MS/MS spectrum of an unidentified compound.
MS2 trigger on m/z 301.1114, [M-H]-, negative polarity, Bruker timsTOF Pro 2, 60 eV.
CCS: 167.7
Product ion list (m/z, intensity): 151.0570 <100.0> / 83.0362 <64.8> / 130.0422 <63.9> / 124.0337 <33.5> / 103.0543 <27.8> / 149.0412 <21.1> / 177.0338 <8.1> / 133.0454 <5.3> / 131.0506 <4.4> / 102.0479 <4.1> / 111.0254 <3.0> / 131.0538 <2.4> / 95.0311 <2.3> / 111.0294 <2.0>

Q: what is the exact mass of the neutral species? 302.1179
What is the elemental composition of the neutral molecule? C15H15FN4O2
Total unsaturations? 10
Annotated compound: N-(4-cyclopropyl-4H-1,2,4-triazol-3-yl)-8-fluoro-3,4-dihydro-2H-1-benzopyran-4-carboxamide
Structure, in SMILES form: O=C(Nc1nncn1C1CC1)C1CCOc2c(F)cccc21
